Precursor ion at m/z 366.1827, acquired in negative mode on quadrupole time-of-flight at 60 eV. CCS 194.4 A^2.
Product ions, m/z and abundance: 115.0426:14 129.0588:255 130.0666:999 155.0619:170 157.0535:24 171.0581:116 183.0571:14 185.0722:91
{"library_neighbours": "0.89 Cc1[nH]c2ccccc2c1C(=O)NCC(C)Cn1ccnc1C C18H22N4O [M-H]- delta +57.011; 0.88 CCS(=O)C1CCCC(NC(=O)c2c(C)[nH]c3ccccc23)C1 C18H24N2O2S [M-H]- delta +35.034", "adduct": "[M-H]-", "candidate_formulas": "C21H25N3O3 (+1.0 ppm), C16H28F3N3OS (-1.5 ppm), C18H26FN3O4 (-2.1 ppm), C17H29N5S2 (+9.6 ppm); 48 CHNOPSFCl formulas within 10 ppm", "formula": "C21H25N3O3", "smiles": "Cc1ccc(C(CNC(=O)c2c(C)[nH]c3ccccc23)N2CCOCC2)o1"}
